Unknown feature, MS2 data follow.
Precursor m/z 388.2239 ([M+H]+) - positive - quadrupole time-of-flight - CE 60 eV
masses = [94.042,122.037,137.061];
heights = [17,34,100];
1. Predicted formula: C21H29N3O4
2. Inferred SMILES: CCOc1ccc(CN2CCC(OC)(c3nc(C4CC4)no3)CC2)cc1OC
